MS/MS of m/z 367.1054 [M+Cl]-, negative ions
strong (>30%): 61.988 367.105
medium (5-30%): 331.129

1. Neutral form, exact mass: 332.1372
2. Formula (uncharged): C17H20N2O5
3. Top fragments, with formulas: 331.129 C17H19N2O5-
4. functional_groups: amide; methoxy; benzene ring; furan
5. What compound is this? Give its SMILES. COc1cc(OC)cc(C(=O)NCCCNC(=O)c2ccco2)c1
6. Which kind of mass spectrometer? Orbitrap ID-X
7. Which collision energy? NCE 15
